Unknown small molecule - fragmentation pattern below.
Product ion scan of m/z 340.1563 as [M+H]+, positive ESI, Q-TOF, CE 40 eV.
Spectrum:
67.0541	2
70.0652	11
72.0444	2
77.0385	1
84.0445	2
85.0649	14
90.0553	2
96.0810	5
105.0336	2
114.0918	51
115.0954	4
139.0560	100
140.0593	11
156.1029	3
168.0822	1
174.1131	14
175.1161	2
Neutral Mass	339.1482
Formula	C17H22FNO5
Smiles	COc1ccc(CC(=O)N(CCC(=O)O)CC2CCCO2)cc1F
